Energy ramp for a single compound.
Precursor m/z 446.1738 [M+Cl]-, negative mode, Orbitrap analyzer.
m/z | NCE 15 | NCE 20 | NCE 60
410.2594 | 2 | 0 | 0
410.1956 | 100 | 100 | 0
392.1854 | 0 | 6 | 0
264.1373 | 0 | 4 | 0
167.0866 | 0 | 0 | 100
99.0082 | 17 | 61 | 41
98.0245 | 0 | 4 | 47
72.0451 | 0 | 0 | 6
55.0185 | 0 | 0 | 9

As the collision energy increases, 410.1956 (C24H28NO5-) gives way to 167.0866 (C13H11-) as the dominant ion.
1. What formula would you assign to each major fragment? 410.1956 C24H28NO5-; 167.0866 C13H11-; 99.0082 C4H3O3-; 98.0245 C4H4NO2-
2. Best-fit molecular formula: C24H29NO5
3. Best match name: Sacubitril
4. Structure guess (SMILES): c1cccc(-c2ccc(CC(CC(C)C(=O)OCC)NC(=O)CCC(=O)O)cc2)c1
